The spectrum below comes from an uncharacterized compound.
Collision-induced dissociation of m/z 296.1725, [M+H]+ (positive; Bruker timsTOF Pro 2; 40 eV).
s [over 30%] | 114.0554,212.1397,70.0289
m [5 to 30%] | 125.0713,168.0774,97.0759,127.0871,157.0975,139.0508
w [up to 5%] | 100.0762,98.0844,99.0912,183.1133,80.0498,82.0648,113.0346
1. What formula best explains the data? C13H21N5O3
2. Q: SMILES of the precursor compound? Cc1noc(CN2CCN(C(=O)N3CCOCC3)CC2)n1
